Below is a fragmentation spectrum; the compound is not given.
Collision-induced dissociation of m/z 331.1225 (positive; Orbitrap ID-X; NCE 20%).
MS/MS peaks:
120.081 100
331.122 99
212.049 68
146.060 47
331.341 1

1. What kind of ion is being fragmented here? [M+H]+
2. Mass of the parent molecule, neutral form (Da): 330.1150
3. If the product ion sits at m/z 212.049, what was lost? C8H9N
4. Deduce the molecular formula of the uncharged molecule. C16H18N4O2S
5. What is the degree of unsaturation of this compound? 10
6. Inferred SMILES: O=C(Nc1nnc(C2CCOCC2)s1)N1Cc2ccccc2C1
